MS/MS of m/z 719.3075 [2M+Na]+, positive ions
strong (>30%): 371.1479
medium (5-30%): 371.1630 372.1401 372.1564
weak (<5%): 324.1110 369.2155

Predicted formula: C20H20N4O2. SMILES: CC1CN(Cc2nc3ccccc3c(=O)n2C)c2ccccc2NC1=O. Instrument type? Bruker timsTOF Pro 2. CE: 60 eV. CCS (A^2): 260.6.
